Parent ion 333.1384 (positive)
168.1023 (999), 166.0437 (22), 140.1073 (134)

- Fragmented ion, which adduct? [M+H]+
- Candidate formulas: C16H20N4O2S (+1.3 ppm), C14H22FN2O4P (+3.0 ppm), C8H19ClF2N8O2 (+7.1 ppm); 64 CHNOPSFCl formulas within 10 ppm
- Neutral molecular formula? C16H20N4O2S
- What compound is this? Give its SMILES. O=C(CN1CCCCCCC1=O)Nc1nc(-c2ccc[nH]2)cs1
- Instrument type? Bruker timsTOF Pro 2
- Which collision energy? 20 eV
- Collision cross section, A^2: 179.2
